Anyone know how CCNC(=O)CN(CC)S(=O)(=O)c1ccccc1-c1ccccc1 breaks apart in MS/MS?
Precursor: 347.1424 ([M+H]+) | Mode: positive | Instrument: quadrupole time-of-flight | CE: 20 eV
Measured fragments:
High [above 30% of base peak]: 217.0323 [C12H9O2S+] / 274.0901 [C15H16NO2S+]
Mid [5-30%]: 153.0707 [C12H9+] / 166.0782 / 231.0480 [C13H11O2S+] / 347.1438 [C18H23N2O3S+]
Low [below 5%]: 131.1187 [C6H15N2O+] / 165.0711 / 168.0573 / 193.0652 / 229.0330 [C13H9O2S+] / 292.1026
